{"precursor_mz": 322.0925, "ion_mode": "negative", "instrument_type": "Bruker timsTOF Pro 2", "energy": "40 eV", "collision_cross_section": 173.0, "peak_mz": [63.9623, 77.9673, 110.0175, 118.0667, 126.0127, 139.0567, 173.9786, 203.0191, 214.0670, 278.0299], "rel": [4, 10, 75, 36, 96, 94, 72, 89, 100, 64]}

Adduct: [M-H]-
Formula: C16H18FNO3S
Groups: sulfonamide; benzene ring; aryl fluoride
Smiles: CCOc1cc(S(=O)(=O)NC(C)c2ccccc2)ccc1F
